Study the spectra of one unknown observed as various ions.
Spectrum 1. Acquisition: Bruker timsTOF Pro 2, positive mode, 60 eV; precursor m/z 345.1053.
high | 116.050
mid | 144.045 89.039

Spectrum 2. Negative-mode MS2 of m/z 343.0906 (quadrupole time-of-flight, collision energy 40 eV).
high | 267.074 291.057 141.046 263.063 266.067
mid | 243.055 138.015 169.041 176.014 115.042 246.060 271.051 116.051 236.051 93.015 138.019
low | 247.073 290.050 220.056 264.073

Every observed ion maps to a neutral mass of 344.0980 from 345.1053 as [M+H]+, 344.0979 from 343.0906 as [M-H]-.
{"formula": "C18H14F2N2O3", "fragments": "from the [M+H]+ precursor, 116.050 C8H6N+", "smiles": "COC(=O)C(NC(=O)c1cccc2[nH]ccc12)c1ccc(F)cc1F"}
